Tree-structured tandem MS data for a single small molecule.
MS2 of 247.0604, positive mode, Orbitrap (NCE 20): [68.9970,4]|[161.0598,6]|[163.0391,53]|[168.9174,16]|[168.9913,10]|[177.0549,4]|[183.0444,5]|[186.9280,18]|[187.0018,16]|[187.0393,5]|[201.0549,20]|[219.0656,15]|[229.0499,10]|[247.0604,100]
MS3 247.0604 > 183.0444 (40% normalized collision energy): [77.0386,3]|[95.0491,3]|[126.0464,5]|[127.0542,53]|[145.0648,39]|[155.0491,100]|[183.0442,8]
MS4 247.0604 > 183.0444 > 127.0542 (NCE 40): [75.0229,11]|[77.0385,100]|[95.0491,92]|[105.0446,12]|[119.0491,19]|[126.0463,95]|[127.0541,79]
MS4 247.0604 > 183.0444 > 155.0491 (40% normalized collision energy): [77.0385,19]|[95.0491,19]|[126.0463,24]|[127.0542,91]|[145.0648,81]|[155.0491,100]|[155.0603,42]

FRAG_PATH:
C13H11O5+ -(CH4O3)-> C12H7O2+ -(C2O2)-> C10H7+
C13H11O5+ -(CH4O3)-> C12H7O2+ -(CO)-> C11H7O+
Which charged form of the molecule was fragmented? [M+H]+. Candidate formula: C13H10O5. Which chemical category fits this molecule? Benzenediols. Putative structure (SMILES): O=c1cc(O)cc(C=Cc2ccc(O)c(O)c2)o1. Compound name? hispidin.
